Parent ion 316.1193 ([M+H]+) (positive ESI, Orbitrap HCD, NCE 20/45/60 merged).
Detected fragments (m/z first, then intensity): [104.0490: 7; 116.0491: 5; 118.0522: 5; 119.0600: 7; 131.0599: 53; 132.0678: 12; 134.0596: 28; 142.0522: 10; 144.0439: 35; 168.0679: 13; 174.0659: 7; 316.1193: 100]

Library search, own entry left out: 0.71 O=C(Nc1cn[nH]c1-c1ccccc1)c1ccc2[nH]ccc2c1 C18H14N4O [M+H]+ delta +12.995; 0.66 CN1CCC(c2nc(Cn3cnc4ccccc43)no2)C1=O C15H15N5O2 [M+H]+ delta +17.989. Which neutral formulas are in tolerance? C18H13N5O (0.0 ppm), C10H14F5N5O (+0.5 ppm), C10H15ClFN9 (-0.9 ppm), C11H23Cl2N3O3 (+1.2 ppm), C12H20F3NO3S (+1.3 ppm); 22 CHNOPSFCl formulas within 5 ppm. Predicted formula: C18H13N5O. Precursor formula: C18H14N5O+. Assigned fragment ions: 132.0678 C8H8N2+, 131.0599 C8H7N2+, 119.0600 C7H7N2+, 118.0522 C7H6N2+, 116.0491 C8H6N+. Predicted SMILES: c12ccccc1ncn2Cc1noc(-c2cccc3cc[nH]c23)n1.
